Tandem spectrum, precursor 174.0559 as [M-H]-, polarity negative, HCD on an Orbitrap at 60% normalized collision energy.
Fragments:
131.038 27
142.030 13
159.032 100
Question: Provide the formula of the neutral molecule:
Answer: C10H9NO2
Question: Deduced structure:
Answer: c1(=O)[nH]cc(OC)c2ccccc12
Question: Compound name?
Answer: 4-methoxy-2h-isoquinolin-1-one
